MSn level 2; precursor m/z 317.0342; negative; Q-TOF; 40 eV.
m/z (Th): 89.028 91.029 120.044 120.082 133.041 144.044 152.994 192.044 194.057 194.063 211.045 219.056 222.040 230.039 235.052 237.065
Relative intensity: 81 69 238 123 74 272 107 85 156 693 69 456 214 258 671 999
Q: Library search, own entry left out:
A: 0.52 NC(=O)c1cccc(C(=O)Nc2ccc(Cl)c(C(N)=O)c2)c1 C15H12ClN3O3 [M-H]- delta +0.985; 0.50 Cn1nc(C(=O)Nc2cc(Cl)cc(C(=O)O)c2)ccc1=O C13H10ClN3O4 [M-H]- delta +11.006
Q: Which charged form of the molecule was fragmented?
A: [M-H]-
Q: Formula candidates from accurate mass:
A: C16H6F4N2O (-0.5 ppm), C12H12ClFN2O5 (-1.3 ppm), C15H11ClN2O4 (+2.3 ppm), C7H16FN4O3PS2 (+9.2 ppm); 87 CHNOPSFCl formulas within 10 ppm
Q: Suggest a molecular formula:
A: C15H11ClN2O4
Q: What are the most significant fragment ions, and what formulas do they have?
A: 235.052 C14H7N2O2-; 230.039 C13H9ClNO-; 219.056 C14H7N2O-; 194.063 C13H8NO-; 192.044 C13H6NO-; 133.041 C7H5N2O-; 120.044 C7H6NO-; 89.028 C6H3N-
Q: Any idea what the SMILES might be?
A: NC(=O)c1cccc(C(=O)Nc2ccc(Cl)c(C(=O)O)c2)c1
